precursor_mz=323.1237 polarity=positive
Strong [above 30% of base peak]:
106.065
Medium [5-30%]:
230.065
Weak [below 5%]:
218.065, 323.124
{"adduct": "[M+H]+", "formula": "C14H13F3N6", "precursor_ion": "C14H14F3N6+", "fragments": "230.065 C8H7F3N5+, 106.065 C7H8N+", "rdbe": "10", "smiles": "CN(CCc1ccncc1)c1ccc2nnc(C(F)(F)F)n2n1", "instrument": "Orbitrap ID-X", "collision_energy": "NCE 30"}
